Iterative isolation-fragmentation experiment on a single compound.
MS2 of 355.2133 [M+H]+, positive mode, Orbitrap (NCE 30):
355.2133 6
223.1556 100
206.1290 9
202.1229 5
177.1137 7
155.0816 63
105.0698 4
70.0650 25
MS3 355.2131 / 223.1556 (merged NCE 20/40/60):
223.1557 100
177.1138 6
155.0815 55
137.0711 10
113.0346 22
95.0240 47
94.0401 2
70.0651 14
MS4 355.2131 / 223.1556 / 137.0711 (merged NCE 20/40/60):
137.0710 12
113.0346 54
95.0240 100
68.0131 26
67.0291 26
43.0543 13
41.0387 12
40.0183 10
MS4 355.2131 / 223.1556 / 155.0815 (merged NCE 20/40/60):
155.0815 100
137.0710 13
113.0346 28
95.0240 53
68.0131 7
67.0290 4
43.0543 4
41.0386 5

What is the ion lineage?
C20H27N4O2+, minus C9H8O gives C11H19N4O+, minus C4H10N2 gives C7H9N2O+
{"formula": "C20H26N4O2", "smiles": "CC(C)n1cnc(C(=O)NC2CCN(C(=O)CCc3ccccc3)C2)c1", "name": "N-[1-(3-phenylpropanoyl)pyrrolidin-3-yl]-1-(propan-2-yl)-1H-imidazole-4-carboxamide"}
